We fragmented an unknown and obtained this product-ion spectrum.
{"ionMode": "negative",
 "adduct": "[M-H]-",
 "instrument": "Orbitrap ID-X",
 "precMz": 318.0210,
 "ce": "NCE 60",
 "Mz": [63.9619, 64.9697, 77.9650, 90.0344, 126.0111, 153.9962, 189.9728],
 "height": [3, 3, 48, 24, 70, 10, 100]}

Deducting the [M-H]- adduct from the precursor gives 318.0210 + 1.0073 = 319.0283 Da.
Accurate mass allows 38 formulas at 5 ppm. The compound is C12H14ClNO5S (+0.5 ppm, 6 rings plus double bonds).
Product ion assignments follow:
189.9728 C6H5ClNO2S-, loss of C6H8O3
153.9962 C6H4NO2S-, loss of C6H9ClO3
90.0344 C6H4N-, loss of C6H9ClO5S
77.9650 NO2S-, loss of C12H13ClO3
Fragmentation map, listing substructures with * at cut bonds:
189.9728 *N(*)S(=O)(=O)c1ccccc1Cl
Formula C12H14ClNO5S - structure O=C(O)C1(O)CCCN(S(=O)(=O)c2ccccc2Cl)C1.
